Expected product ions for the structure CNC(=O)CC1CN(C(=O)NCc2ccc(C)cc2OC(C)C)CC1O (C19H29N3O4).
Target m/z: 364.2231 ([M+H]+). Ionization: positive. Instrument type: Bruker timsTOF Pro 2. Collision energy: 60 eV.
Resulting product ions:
{185.093, 3} "C8H13N2O3+"
{121.065, 100} "C8H9O+"
{110.061, 4} "C6H8NO+"
{105.070, 4} "C8H9+"
{93.071, 15} "C7H9+"
{91.055, 26} "C7H7+"
{82.066, 4} "C5H8N+"
{77.039, 28} "C6H5+"
{68.050, 2} "C4H6N+"
Ion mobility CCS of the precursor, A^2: 192.7
